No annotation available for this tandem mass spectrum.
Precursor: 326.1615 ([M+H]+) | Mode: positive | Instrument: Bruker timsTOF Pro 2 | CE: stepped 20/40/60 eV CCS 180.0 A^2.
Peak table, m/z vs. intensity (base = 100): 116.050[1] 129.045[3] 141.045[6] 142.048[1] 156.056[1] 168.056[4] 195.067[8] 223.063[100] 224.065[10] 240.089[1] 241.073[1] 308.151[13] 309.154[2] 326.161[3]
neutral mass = 325.1539
precursor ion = C17H20N5O2+
fragments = 308.151 C17H18N5O+, 223.063 C12H7N4O+, 195.067 C11H7N4+
neutral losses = H2O (water) to 308.151
formula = C17H19N5O2
rdbe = 11
groups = amide; alcohol; pyridine; pyrazole; pyrimidine
smiles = CCC(C)(O)CNC(=O)c1cnn2c(-c3cccnc3)ccnc12
